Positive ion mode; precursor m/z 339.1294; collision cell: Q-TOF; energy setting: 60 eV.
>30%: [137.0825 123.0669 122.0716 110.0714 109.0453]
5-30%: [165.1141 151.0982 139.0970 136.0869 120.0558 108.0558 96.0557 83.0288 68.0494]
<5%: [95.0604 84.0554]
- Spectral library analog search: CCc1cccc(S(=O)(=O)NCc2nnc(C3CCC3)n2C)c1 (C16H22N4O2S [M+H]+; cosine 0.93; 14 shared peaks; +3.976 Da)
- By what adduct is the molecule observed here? [M+H]+
- neutral_monoisotopic_mass: 338.1213
- Formula: C15H19FN4O2S
- Which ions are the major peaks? 137.0825 C6H9N4+; 123.0669 C5H7N4+; 122.0716 C6H8N3+; 110.0714 C5H8N3+; 109.0453 C7H6F+
- DBE: 8
- SMILES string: Cc1c(F)cccc1S(=O)(=O)NCc1nnc(C2CCC2)n1C
- Common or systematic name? N-[(5-cyclobutyl-4-methyl-4H-1,2,4-triazol-3-yl)methyl]-3-fluoro-2-methylbenzene-1-sulfonamide
